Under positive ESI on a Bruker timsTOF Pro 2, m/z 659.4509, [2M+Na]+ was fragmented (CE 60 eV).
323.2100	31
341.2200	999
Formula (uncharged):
C19H30N2O2
Major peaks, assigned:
341.2200 C19H30N2NaO2+, 323.2100 C19H28N2NaO+
What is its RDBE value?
6
